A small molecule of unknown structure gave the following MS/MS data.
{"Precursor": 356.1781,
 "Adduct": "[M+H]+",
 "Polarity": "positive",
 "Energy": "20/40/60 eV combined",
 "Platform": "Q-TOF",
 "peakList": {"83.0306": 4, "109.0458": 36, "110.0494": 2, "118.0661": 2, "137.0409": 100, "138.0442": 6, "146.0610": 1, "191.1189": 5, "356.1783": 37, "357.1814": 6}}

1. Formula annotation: C20H22FN3O2
2. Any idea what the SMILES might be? O=C1CC(CNC(=O)c2ccc(F)cc2C)C(c2cccnc2)N1CC
